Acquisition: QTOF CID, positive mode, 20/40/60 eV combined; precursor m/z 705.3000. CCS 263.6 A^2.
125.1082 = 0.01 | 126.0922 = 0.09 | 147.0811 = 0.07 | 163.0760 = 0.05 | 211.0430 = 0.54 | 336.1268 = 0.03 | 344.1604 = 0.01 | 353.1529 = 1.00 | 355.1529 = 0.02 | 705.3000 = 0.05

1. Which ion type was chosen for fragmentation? [2M+H]+
2. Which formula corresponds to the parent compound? C17H24N2O4S
3. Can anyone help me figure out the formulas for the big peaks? 353.1529 C17H25N2O4S+; 211.0430 C10H11O3S+; 147.0811 C10H11O+; 126.0922 C7H12NO+
4. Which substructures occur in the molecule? lactam; sulfonamide; benzene ring
5. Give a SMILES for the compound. CC1(C)Cc2cc(S(=O)(=O)NC3CCC(=O)NC3(C)C)ccc2O1
